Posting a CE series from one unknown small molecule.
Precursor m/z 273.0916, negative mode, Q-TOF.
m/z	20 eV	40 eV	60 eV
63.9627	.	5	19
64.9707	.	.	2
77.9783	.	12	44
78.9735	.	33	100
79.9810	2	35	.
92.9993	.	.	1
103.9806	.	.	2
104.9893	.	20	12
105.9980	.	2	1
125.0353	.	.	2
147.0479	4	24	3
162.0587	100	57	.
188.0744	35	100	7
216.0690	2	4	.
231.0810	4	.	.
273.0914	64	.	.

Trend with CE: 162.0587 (C6H12NO2S-) dominant early, 78.9735 (HNO2S-) dominant late.
adduct	[M-H]-
fragments	188.0744 C8H14NO2S-, 162.0587 C6H12NO2S-, 147.0479 C6H11O2S-, 104.9893 C2H3NO2S-, 79.9810 H2NO2S-, 78.9735 HNO2S-, 77.9783 CH2O2S-, 63.9627 O2S-
formula	C11H18N2O4S
smiles	CN1C(=O)CC(NS(=O)(=O)CC2CCCC2)C1=O
